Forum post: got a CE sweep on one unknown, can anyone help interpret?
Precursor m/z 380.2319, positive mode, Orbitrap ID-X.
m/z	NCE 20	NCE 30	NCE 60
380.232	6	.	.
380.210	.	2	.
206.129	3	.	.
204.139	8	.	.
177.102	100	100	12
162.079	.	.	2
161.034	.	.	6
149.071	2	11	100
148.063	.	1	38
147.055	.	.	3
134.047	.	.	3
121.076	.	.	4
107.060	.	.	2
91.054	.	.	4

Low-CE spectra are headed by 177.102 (C10H13N2O+); high-CE spectra are headed by 149.071 (C8H9N2O+).
{"adduct": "[M+H]+", "fragments": "177.102 C10H13N2O+, 149.071 C8H9N2O+, 148.063 C8H8N2O+", "formula": "C23H29N3O2", "smiles": "O=C(Nc1ccccc1N(C)CC)N1CC2(CCOCC2)C1c1ccccc1"}
